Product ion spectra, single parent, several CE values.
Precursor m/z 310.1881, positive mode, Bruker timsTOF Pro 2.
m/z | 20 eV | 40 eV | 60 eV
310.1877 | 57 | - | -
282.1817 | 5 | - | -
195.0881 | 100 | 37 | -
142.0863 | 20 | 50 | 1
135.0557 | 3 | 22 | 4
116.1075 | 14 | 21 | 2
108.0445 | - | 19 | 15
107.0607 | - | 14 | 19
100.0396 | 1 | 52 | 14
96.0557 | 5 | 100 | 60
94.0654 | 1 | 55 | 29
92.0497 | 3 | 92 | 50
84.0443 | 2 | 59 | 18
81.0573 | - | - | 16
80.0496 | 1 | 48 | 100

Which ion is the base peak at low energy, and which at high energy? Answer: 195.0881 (C8H11N4O2+) and 80.0496 (C5H6N+), respectively.
adduct: [M+H]+
fragments: 195.0881 C8H11N4O2+, 142.0863 C7H12NO2+, 135.0557 C7H7N2O+, 116.1075 C6H14NO+, 108.0445 C6H6NO+, 107.0607 C6H7N2+, 100.0396 C4H6NO2+, 96.0557 C4H6N3+
formula: C14H23N5O3
smiles: COC1CN(C(=O)N2CC(C)OC(C)C2)CC1c1c[nH]nn1
